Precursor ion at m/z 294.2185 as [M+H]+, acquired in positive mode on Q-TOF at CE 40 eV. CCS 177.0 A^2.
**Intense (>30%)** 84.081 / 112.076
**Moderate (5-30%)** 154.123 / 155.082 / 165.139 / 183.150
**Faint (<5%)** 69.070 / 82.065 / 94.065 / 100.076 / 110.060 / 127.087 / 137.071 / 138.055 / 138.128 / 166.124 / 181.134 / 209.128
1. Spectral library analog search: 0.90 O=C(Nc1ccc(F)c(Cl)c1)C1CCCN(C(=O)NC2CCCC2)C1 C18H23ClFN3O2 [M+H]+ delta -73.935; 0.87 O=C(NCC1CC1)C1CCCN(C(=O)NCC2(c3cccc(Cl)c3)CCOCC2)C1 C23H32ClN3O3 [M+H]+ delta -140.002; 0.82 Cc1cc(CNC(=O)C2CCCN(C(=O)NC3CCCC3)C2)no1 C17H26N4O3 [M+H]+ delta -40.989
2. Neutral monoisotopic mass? 293.2103
3. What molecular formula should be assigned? C16H27N3O2
4. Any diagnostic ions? 84.081 = tetrahydropyridinium (piperidine type)
5. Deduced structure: O=C(NCC1CC1)C1CCCN(C(=O)NCC2CCC2)C1
